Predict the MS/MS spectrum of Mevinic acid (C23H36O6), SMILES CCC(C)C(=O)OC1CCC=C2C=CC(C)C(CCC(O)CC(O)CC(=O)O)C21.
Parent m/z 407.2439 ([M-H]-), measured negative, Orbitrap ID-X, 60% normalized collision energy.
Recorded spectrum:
41.003; 3 C2HO- | 43.019; 2 C2H3O- | 59.013; 98 C2H3O2- | 85.029; 13 C4H5O2- | 101.061; 100 C5H9O2-
